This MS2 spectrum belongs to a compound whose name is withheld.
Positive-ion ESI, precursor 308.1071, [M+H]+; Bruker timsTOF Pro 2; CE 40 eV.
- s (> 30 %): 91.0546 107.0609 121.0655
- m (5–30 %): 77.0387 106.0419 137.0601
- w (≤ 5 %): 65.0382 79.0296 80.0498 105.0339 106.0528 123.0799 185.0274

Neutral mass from [M+H]+: 308.1071 - 1.0073 = 307.0998 Da.
Formula: C14H17N3O3S, +2.5 ppm, RDBE 8 (one of 45 candidates at 10 ppm).
MS2 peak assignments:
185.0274 C8H9O3S+, loss of C6H9N3
121.0655 C8H9O+, loss of C6H9N3O2S
107.0609 C6H7N2+, loss of C8H11NO3S
91.0546 C7H7+, loss of C7H11N3O3S
79.0296 C4H3N2+, loss of C10H15NO3S
77.0387 C6H5+, loss of C8H13N3O3S; phenyl
Suggested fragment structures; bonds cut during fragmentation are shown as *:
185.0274 *S(=O)(=O)c1ccc(OC)cc1C
121.0655 *c1ccc(OC)cc1C
107.0609 *C(C)c1cnccn1
91.0546 *c1ccc(*)c(C)c1
With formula C14H17N3O3S, the structure that explains the spectrum is COc1ccc(S(=O)(=O)NC(C)c2cnccn2)c(C)c1.
